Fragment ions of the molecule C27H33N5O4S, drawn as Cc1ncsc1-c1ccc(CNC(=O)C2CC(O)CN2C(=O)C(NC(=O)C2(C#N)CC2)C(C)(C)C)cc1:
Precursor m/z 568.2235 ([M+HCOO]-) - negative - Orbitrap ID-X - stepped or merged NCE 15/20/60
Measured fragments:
{"moz": [522.2160, 316.1111, 298.1012, 259.0901, 225.1239, 205.0971, 183.0406, 174.0378, 168.0538, 156.0663, 139.0509, 98.0244], "abundance": [100.0, 7.2, 2.6, 5.1, 26.1, 2.5, 3.2, 5.1, 12.8, 3.7, 4.1, 3.2], "ion": ["C27H32N5O4S-", "C16H18N3O2S-", "C16H16N3OS-", "C14H15N2OS-", "C11H17N2O3-", "", "", "C10H8NS-", "", "C7H10NO3-", "C6H7N2O2-", "C4H4NO2-"]}
